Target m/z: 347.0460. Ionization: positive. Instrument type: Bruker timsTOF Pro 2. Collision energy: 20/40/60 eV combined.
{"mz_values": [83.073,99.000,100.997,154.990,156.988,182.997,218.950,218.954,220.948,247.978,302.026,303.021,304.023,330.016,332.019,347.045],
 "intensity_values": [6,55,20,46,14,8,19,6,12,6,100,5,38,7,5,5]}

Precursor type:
[M+H]+
If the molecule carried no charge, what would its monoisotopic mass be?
346.0390
Interpret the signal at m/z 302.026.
C12H13ClNO4S+
Give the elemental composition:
C13H15ClN2O5S
RDB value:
7
Detected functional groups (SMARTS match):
carboxylic acid, amide, sulfonamide, benzene ring, piperidine, aryl chloride
Structure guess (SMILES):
c1cc(S(=O)(=O)N2CCCC(C(N)=O)C2)c(Cl)cc1C(=O)O
